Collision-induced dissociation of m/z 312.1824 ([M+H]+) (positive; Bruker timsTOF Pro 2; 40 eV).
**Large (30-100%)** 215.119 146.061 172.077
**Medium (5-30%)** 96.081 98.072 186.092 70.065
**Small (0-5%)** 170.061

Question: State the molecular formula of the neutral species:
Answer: C17H21N5O
Question: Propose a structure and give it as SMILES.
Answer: Cc1nnc(CN2CCCC(c3nc4ccccc4o3)C2)n1C
